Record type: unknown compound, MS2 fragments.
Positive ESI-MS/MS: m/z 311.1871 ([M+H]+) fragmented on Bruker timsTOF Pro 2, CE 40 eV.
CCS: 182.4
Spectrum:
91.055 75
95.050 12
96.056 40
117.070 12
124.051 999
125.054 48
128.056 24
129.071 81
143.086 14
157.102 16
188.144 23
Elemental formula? C18H22N4O
Molecular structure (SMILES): n1ccc(NC(=O)N2CC(c3ccccc3)C3(CCC3)C2)n1C
Exam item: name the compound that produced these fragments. N-(1-methyl-1H-pyrazol-5-yl)-8-phenyl-6-azaspiro[3.4]octane-6-carboxamide
